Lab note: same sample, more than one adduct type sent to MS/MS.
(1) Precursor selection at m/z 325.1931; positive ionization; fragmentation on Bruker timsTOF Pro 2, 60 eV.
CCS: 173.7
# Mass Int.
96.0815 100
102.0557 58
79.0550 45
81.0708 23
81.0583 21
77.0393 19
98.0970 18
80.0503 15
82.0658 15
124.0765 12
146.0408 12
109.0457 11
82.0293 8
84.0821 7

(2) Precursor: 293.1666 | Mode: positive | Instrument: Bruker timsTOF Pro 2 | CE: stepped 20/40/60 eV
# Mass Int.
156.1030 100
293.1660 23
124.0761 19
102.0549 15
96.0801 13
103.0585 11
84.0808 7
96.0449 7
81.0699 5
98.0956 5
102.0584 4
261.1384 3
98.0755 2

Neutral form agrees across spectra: 324.1858 from 325.1931 as [M+H]+, 324.1855 from 293.1666 as [M+H-CH3OH]+.
Deduce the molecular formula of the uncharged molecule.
C17H25FN2O3
Label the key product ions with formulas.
from the [M+H-CH3OH]+ precursor, 156.1030 C8H14NO2+, 124.0761 C7H10NO+, 102.0549 C4H8NO2+, 96.0801 C6H10N+, 84.0808 C5H10N+
Structure, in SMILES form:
COCC1CCCN(C(=O)NCC(OC)c2ccc(F)cc2)C1
